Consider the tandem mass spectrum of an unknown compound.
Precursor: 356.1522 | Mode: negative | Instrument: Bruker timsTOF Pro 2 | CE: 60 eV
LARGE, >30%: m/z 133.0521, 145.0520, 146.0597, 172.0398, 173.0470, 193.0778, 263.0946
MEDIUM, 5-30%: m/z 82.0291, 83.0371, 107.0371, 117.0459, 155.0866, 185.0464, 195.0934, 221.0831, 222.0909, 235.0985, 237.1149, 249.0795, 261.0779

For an [M-H]- ion, the uncharged species has mass 356.1522 + 1.0073 = 357.1595 Da.
There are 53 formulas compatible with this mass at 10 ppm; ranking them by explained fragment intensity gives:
C21H19N5O +1.4 ppm, 100%
C19H24N3O2P -3.2 ppm, 100%
C20H24ClN3O -3.7 ppm, 98%
Rather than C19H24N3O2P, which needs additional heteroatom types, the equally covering C21H19N5O is selected (+1.4 ppm, RDBE 15).
My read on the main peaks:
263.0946 C15H11N4O-, loss of C6H7N
235.0985 C14H11N4-, loss of C7H7NO
193.0778 C13H9N2-, loss of C8H9N3O
146.0597 C9H8NO-, loss of C12H10N4
145.0520 C7H5N4-, loss of C14H13NO
133.0521 C6H5N4-, loss of C15H13NO
83.0371 C2H3N4-, loss of C19H15NO
These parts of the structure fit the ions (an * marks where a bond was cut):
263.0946 *C(=O)C1=C(C)Nc2ncnn2C1C=Cc1ccccc1
235.0985 *C1=C(C)Nc2ncnn2C1C=Cc1ccccc1
133.0521 *C1=C(C)Nc2ncnn2C1*
83.0371 *Nc1ncnn1*
All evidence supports C21H19N5O with the connectivity N(C(=O)C1=C(C)Nc2ncnn2C1C=Cc1ccccc1)c1ccccc1.
